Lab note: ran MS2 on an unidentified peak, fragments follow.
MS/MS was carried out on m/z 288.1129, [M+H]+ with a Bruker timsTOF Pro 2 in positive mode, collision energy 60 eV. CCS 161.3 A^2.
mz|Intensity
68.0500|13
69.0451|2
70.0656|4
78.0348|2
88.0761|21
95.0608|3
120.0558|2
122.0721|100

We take [M+H]+, so the intact neutral weighs 288.1129 - 1.0073 = 287.1056 Da.
Elemental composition C10H17N5O3S (+1.4 ppm, RDBE 5), picked from 32 formulas within 10 ppm.
Working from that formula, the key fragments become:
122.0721 C6H8N3+, loss of C4H10N2O3S
95.0608 C5H7N2+, loss of C5H11N3O3S
88.0761 C4H10NO+, loss of C6H8N4O2S
70.0656 C4H8N+, loss of C6H10N4O3S
68.0500 C4H6N+, loss of C6H12N4O3S
Hit: N-{5H,6H,7H,8H-[1,2,4]triazolo[1,5-a]pyridin-8-yl}morpholine-4-sulfonamide, C10H17N5O3S, O=S(=O)(NC1CCCn2ncnc21)N1CCOCC1
